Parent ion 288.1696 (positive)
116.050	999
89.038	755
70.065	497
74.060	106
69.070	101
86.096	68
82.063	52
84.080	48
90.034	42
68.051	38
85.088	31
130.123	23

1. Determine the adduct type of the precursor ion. [M+H]+
2. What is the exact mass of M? 287.1634
3. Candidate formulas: C11H21F4N3O (+0.9 ppm), C16H21N3O2 (-3.7 ppm), C14H20F3N3 (+4.8 ppm); 14 CHNOPSFCl formulas within 10 ppm
4. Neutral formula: C16H21N3O2
5. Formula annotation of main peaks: 116.050 C8H6N+, 89.038 C7H5+, 86.096 C5H12N+, 84.080 C5H10N+, 82.063 C5H8N+, 74.060 C3H8NO+, 70.065 C4H8N+, 69.070 C5H9+
6. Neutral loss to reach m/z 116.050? C8H16N2O2
7. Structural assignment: CCC1(C)CN(C(=O)NCc2ccc(C#N)cc2)CCO1
8. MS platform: Bruker timsTOF Pro 2
9. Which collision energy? 60 eV
10. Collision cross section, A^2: 174.8
